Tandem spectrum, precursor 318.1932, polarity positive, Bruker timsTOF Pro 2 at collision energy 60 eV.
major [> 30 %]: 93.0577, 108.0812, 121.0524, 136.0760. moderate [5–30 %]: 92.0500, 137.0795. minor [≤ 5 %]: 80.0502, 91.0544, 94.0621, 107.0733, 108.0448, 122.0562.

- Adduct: [M+H]+
- Formula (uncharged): C16H23N5O2
- For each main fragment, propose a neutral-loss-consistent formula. 136.0760 C8H10NO+, 108.0812 C7H10N+, 93.0577 C6H7N+
- What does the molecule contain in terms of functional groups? amide, alcohol
- Suggested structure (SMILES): n1c[nH]c(C2CC(O)C(CNC(=O)c3ccn(C)c3CC)C2)n1
